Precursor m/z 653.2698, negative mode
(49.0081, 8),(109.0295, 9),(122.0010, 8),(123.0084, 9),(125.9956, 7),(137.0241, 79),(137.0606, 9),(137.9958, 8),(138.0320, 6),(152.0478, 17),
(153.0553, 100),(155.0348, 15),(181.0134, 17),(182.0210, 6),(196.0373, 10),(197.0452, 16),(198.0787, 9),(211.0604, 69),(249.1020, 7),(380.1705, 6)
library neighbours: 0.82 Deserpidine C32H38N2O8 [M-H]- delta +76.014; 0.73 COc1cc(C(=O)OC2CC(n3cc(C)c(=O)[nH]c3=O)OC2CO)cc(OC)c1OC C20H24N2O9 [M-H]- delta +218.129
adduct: [M+HCOO]-
formula: C33H40N2O9
smiles: COC(=O)C1C2CC3c4[nH]c5cc(OC)ccc5c4CCN3CC2CC(OC(=O)c2cc(OC)c(OC)c(OC)c2)C1OC
name: reserpine
main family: Apocynaceae
instrument: Orbitrap ID-X
collision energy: 60% (normalized)
